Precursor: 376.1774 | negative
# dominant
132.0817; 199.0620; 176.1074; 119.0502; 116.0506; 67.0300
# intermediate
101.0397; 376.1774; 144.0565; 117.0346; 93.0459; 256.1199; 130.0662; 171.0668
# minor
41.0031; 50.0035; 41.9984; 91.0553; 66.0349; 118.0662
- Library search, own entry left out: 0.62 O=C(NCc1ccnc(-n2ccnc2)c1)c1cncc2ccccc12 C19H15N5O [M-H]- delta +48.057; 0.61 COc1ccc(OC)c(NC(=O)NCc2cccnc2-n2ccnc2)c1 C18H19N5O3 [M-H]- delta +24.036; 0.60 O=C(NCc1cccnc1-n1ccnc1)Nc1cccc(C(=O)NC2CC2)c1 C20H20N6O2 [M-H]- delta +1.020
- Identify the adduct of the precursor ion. [M-H]-
- What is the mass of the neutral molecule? 377.1852
- Which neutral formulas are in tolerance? C11H29F2N7OS2 (+1.0 ppm), C21H23N5O2 (-1.3 ppm), C12H25FN9O2P (-1.6 ppm), C15H28ClN5O4 (+4.5 ppm); 30 CHNOPSFCl formulas within 5 ppm
- Elemental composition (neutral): C21H23N5O2
- Formula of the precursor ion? C21H22N5O2-
- What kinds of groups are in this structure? urea, benzene ring, pyridine, morpholine, imidazole
- SMILES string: CC1CN(C(=O)NCc2ccc(-n3ccnc3)nc2)CC(c2ccccc2)O1
- Instrument: Orbitrap ID-X, MSn scans merged into one pseudo-MS2
- CE: merged NCE 20/30/40/60
